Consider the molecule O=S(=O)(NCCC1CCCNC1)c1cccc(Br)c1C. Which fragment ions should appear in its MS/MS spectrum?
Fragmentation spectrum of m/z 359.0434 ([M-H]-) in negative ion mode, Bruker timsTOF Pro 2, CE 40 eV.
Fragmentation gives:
63.9630,0.07 [O2S-]|64.9718,0.11 [HO2S-]|78.9196,1.00 [Br-]|173.0749,0.04 [C7H13N2OS-]|359.0441,0.84 [C14H20BrN2O2S-]
Collision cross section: 173.8
